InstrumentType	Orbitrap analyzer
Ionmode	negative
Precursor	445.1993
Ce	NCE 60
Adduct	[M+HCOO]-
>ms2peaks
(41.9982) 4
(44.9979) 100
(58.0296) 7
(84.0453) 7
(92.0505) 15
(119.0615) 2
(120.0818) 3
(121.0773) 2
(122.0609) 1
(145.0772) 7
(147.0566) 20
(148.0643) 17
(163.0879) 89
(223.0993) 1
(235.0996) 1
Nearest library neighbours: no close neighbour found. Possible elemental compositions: C23H24N6O (-0.2 ppm), C14H33ClN6O3S (-3.1 ppm), C17H34FO7P (-3.8 ppm), C21H29N4O2P (-4.3 ppm), C25H33ClS (+4.9 ppm); 44 CHNOPSFCl formulas within 5 ppm. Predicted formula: C23H24N6O. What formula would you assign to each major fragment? 163.0879 C9H11N2O-; 148.0643 C8H8N2O-; 147.0566 C8H7N2O-; 92.0505 C6H6N-; 84.0453 C4H6NO-. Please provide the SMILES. Cc1ccc(-c2nc3cnccn3c2NCCC(=O)NC(C)c2ccccn2)cc1.
